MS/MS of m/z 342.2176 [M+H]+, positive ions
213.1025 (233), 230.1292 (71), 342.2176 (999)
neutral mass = 341.2103
formula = C20H27N3O2
smiles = CCc1nc2ccc(C(=O)NC3CCC(CO)CC3)cc2nc1CC
name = 2,3-diethyl-N-[(1s,4s)-4-(hydroxymethyl)cyclohexyl]quinoxaline-6-carboxamide
instrument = Orbitrap ID-X
collision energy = NCE 20%
